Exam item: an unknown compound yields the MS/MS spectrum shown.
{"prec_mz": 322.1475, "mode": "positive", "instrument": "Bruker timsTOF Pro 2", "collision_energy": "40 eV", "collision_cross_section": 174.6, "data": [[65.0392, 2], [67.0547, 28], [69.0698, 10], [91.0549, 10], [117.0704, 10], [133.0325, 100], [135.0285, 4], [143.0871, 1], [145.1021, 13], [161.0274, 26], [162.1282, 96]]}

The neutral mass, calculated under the [M+H]+ assumption, is 322.1475 - 1.0073 = 321.1402 Da.
Note: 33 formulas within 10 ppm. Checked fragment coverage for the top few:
C15H17F2N5O +0.3 ppm, 100%
C17H23NO3S +1.1 ppm, 99%
C17H21ClFN3 -1.8 ppm, 99%
C12H18F3N5O2 -3.2 ppm, 99%
C18H16FN5 +3.9 ppm, 99%
Explained-intensity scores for C17H23NO3S and C15H17F2N5O are indistinguishable; the molecular formula is C17H23NO3S (+1.1 ppm, RDBE 7).
Breaking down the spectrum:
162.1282 C11H16N+, loss of C6H8O3S
161.0274 C6H9O3S+, loss of C11H15N
145.1021 C11H13+, loss of C6H11NO3S
133.0325 C5H9O2S+, loss of C12H15NO
67.0547 C5H7+, loss of C12H17NO3S
Structural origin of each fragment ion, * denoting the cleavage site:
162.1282 *N1CCC(Cc2ccccc2)C1
161.0274 *C(=O)C1CCS(=O)(=O)CC1
145.1021 *CCC(C*)Cc1ccccc1
133.0325 *C1CCS(=O)(=O)CC1
Hit: 4-(3-benzylpyrrolidine-1-carbonyl)-1lambda6-thiane-1,1-dione, C17H23NO3S, C1CC(C(=O)N2CCC(Cc3ccccc3)C2)CCS1(=O)=O
